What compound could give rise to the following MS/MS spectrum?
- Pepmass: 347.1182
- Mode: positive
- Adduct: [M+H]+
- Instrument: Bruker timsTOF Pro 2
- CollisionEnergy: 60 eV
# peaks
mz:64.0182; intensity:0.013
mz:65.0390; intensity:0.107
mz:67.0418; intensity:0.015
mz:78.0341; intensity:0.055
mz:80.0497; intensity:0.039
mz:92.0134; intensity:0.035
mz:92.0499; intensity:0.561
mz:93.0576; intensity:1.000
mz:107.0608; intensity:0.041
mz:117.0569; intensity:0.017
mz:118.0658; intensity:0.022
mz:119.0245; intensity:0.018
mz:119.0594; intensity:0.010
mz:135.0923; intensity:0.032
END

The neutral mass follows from [M+H]+ as 347.1182 - 1.0073 = 346.1109 Da.
There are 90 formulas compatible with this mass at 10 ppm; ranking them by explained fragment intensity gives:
C16H16ClFN6 +0.1 ppm, 100%
C24H14N2O +0.9 ppm, 100%
C11H13F3N8O2 -1.3 ppm, 100%
C16H18N4O3S +2.8 ppm, 100%
C12H18N4O8 -4.4 ppm, 100%
Coverage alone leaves C16H18N4O3S and C24H14N2O tied. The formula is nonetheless C16H18N4O3S (+2.8 ppm, RDBE 10).
The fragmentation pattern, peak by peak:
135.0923 C8H11N2+, loss of C8H8N2O3S
107.0608 C6H7N2+, loss of C10H12N2O3S
93.0576 C6H7N+, loss of C10H12N3O3S
92.0499 C6H6N+, loss of C10H13N3O3S
80.0497 C5H6N+, loss of C11H13N3O3S
78.0341 C5H4N+, loss of C11H15N3O3S
Here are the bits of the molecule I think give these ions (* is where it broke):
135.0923 *N(CC)Cc1ccccn1
107.0608 *N(*)Cc1ccccn1
93.0576 *Cc1ccccn1
92.0499 *Cc1ccccn1
Result: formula C16H18N4O3S, SMILES CCc1noc2ncc(S(=O)(=O)N(CC)Cc3ccccn3)cc12
